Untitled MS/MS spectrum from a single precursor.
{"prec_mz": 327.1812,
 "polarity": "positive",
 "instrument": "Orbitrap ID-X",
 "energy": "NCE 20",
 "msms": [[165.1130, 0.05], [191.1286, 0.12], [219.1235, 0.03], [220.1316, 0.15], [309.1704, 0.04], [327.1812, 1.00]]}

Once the [M+H]+ adduct is accounted for, M = 327.1812 - 1.0073 = 326.1739 Da.
We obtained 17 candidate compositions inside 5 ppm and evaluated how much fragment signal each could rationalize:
C18H22N4O2 -1.1 ppm, 100%
C11H19FN10O +3.6 ppm, 100%
C15H23FN4O3 -4.6 ppm, 100%
Tie-break: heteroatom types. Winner C18H22N4O2 (-1.1 ppm, RDBE 10); runner-up C11H19FN10O needs more element kinds.
Annotated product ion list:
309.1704 C18H21N4O+, loss of water (H2O)
220.1316 C11H16N4O+, loss of C7H7O
219.1235 C11H15N4O+, loss of C7H8O
191.1286 C10H15N4+, loss of C8H8O2
165.1130 C8H13N4+, loss of C10H10O2
Which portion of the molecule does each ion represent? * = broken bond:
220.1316 *C(C)C(=O)Nc1cc(N2CCCC2)ncn1
219.1235 *C(C)C(=O)Nc1cc(N2CCCC2)ncn1
165.1130 *Nc1cc(N2CCCC2)ncn1
These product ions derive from Cc1cccc(OC(C)C(=O)Nc2cc(N3CCCC3)ncn2)c1, molecular formula C18H22N4O2.
